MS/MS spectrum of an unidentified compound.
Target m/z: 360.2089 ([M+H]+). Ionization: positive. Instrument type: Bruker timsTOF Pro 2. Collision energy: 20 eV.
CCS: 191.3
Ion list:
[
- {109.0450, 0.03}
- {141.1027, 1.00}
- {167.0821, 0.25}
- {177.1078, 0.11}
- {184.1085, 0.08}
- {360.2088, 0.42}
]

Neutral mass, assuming [M+H]+: 360.2089 - 1.0073 = 359.2016 Da.
Taking C20H26FN3O2 from the 42 candidates at 10 ppm (+2.0 ppm error, RDBE 9).
Fragment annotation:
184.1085 C8H14N3O2+, loss of C12H13F
177.1078 C12H14F+, loss of C8H13N3O2
167.0821 C8H11N2O2+, loss of C12H16FN
141.1027 C7H13N2O+, loss of C13H14FNO
109.0450 C7H6F+, loss of C13H21N3O2; fluorobenzyl
Final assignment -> N-[cyclopentyl(2-fluorophenyl)methyl]-3-cyclopropaneamidoazetidine-1-carboxamide, C20H26FN3O2, c1ccc(C(NC(=O)N2CC(NC(=O)C3CC3)C2)C2CCCC2)c(F)c1
